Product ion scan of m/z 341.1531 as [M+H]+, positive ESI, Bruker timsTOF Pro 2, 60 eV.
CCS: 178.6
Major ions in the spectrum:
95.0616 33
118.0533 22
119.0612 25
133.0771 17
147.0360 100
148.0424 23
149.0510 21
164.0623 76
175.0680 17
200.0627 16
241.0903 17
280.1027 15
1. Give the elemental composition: C17H17FN6O
2. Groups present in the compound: lactam; aniline nitrogen; benzene ring; pyrazole; pyrimidine; aryl fluoride
3. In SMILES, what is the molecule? Cn1nccc1C1NC(=O)CCC1Nc1ncnc2ccc(F)cc12
